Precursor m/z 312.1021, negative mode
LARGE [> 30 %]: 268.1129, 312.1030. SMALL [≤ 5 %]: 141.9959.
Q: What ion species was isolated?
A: [M-H]-
Q: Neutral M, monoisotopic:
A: 313.1096
Q: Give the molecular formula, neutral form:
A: C13H19N3O4S
Q: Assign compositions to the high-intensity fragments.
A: 268.1129 C12H18N3O2S-, 141.9959 C5H4NO2S-
Q: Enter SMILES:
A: CCC(C(=O)O)N1CCN(S(=O)(=O)c2cccnc2)CC1
Q: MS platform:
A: Bruker timsTOF Pro 2
Q: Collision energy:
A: 20 eV
Q: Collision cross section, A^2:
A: 166.9
